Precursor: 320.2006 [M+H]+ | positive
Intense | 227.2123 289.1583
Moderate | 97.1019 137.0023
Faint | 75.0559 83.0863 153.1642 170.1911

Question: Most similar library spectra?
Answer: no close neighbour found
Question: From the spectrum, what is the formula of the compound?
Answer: C14H29N3O3S
Question: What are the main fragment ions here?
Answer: 289.1583 C13H25N2O3S+; 227.2123 C13H27N2O+; 97.1019 C7H13+
Question: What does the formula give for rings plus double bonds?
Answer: 2
Question: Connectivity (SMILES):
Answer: CCC(C)(C)C1CCC(NC(=O)CNS(=O)(=O)NC)CC1
Question: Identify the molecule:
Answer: N-[4-(2-methylbutan-2-yl)cyclohexyl]-2-[(methylsulfamoyl)amino]acetamide
Question: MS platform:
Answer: Bruker timsTOF Pro 2
Question: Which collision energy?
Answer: 20 eV
Question: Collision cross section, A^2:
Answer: 185.7
